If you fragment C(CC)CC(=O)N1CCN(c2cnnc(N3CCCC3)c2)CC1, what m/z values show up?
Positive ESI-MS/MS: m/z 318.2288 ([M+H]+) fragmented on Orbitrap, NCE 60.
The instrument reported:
big peaks (> 30 %):
70.065, 154.122, 191.129, 234.171, 318.229
mid-size peaks (5–30 %):
57.070, 95.085, 122.096, 163.110, 165.113, 177.113
